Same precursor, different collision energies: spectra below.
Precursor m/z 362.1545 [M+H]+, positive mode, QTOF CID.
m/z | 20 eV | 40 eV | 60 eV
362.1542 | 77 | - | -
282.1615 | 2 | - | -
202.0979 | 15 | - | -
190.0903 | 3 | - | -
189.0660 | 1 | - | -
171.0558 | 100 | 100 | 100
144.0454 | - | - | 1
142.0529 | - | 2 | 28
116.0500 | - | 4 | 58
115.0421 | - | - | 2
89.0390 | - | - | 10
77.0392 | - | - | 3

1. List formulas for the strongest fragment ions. 202.0979 C11H12N3O+; 171.0558 C10H7N2O+
2. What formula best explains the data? C18H23N3O3S
3. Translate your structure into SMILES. c1cccc(-n2ccc(C(=O)N(C)C3CCCCC3S(C)(=O)=O)n2)c1
